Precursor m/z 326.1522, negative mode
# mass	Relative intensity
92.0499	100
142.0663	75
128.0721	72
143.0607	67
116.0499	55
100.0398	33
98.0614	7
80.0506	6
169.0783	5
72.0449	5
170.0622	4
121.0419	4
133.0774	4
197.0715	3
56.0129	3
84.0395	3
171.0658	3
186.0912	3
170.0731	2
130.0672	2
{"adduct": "[M-H]-", "formula": "C18H21N3O3", "smiles": "c1c(CCC(=O)N(CC(=O)O)C2CCC2)cnn1-c1ccccc1", "instrument": "Bruker timsTOF Pro 2", "collision_energy": "60 eV", "ccs": "189.8"}
